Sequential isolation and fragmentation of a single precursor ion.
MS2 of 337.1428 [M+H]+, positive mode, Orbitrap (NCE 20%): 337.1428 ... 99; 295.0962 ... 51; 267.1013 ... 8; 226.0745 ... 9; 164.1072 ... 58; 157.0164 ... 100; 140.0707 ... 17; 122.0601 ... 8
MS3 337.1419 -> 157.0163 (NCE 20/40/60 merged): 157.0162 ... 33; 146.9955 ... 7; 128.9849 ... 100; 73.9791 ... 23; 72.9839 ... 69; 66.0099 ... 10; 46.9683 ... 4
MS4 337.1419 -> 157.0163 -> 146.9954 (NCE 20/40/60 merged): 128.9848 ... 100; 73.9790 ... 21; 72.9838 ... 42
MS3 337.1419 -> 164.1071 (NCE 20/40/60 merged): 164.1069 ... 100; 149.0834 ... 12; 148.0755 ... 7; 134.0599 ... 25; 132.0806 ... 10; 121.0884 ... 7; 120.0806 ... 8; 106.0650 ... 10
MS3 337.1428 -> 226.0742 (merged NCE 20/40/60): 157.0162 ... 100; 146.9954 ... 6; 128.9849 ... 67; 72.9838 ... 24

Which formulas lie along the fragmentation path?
C16H22ClN4O2+ -(C10H16N2O)-> C6H6ClN2O+
C16H22ClN4O2+ -(C6H8ClN3O)-> C10H14NO+
C16H22ClN4O2+ -(C6H9NO)-> C10H13ClN3O+
FORMULA: C16H21ClN4O2
SMILES: CCn1ncc(Cl)c1C(=O)N1CCCC1c1cc(C(C)C)no1
NAME: 5-[1-(4-CHLORO-1-ETHYL-1H-PYRAZOLE-5-CARBONYL)PYRROLIDIN-2-YL]-3-(PROPAN-2-YL)-1,2-OXAZOLE
